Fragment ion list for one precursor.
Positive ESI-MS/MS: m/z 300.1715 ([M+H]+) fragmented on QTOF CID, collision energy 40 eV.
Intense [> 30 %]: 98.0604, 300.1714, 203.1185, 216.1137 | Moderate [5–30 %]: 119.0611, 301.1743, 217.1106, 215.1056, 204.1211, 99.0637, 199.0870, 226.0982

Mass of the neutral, [M+H]+ basis: 300.1715 - 1.0073 = 299.1642 Da
Formula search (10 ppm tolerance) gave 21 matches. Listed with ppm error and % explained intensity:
C14H22FN3O3 -1.0 ppm, 48%
C8H23FN7O2P +2.5 ppm, 86%
C17H21N3O2 +2.8 ppm, 90%
C10H18FN9O +8.0 ppm, 87%
C14H25N3O2S -8.4 ppm, 48%
The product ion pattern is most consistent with C17H21N3O2 (mass error +2.8 ppm, RDBE 9).
Fragments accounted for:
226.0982 C13H12N3O+, loss of C4H10O
216.1137 C12H14N3O+, loss of C5H8O
199.0870 C12H11N2O+, loss of C5H11NO
98.0604 C5H8NO+, loss of C12H14N2O
It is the C17H21N3O2 compound drawn as CCc1cc(=O)[nH]c(-c2cccc(NC(=O)C(C)(C)C)c2)n1.
